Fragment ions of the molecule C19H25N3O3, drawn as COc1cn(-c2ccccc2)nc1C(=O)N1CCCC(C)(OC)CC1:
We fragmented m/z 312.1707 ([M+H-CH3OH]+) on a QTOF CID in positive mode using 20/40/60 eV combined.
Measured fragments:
	77.0390 9
	104.0506 11
	201.0666 100
	218.0973 8
	312.1721 22
CCS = 173.1
